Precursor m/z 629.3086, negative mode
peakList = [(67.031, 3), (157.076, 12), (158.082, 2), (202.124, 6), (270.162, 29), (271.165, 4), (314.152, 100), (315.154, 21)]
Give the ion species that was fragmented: [2M-H]-
State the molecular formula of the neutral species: C17H21N3O3
Enter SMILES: CC(C)CC(NC(=O)c1ccc(Cn2ccnc2)cc1)C(=O)O
Which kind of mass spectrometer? Bruker timsTOF Pro 2
Energy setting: stepped 20/40/60 eV
CCS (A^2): 258.9
